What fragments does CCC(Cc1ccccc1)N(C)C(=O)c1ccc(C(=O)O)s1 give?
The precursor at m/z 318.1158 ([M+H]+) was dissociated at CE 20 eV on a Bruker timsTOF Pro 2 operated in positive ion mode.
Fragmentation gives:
above 30% of base peak: m/z 91.0541 [C7H7+]	186.0224 [C7H8NO3S+]	318.1165 [C17H20NO3S+]
5-30%: m/z 133.1014 [C10H13+]	154.9802 [C6H3O3S+]	188.0185 [C10H6NOS+]
below 5%: m/z 129.0007 [C5H5O2S+]
CCS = 170.4
